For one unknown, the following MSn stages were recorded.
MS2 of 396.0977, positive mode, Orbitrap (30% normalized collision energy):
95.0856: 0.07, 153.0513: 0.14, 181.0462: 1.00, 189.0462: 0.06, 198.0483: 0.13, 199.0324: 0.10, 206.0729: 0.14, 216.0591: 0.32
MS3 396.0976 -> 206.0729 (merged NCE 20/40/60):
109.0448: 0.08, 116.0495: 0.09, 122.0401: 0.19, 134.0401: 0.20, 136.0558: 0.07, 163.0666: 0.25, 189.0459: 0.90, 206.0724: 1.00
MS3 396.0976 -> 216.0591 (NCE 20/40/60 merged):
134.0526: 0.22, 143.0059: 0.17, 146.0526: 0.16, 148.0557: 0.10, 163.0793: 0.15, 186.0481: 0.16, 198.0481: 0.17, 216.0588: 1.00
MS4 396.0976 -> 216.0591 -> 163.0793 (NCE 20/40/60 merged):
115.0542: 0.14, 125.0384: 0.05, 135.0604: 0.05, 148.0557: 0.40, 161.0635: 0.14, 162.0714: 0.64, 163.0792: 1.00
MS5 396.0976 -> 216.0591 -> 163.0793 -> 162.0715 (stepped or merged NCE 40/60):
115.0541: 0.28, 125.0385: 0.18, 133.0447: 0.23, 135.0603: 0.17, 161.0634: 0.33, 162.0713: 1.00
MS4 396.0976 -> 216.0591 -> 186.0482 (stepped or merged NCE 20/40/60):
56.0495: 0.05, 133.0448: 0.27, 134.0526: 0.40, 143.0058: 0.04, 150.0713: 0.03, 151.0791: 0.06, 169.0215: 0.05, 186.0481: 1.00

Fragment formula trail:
C20H18ClF3NO2+ -(C8H5F3O2)-> C12H13ClN+
C20H18ClF3NO2+ -(C10H6F2O)-> C10H12ClFNO+ -(ClH2O)-> C10H10FN+ -(H)-> C10H9FN+
C20H18ClF3NO2+ -(C10H6F2O)-> C10H12ClFNO+ -(CH2O)-> C9H10ClFN+
{"adduct": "[M+H]+", "formula": "C20H17ClF3NO2", "smiles": "O=C(NC1CCOC1c1ccc(Cl)c(F)c1)C1CC1c1c(F)cccc1F"}
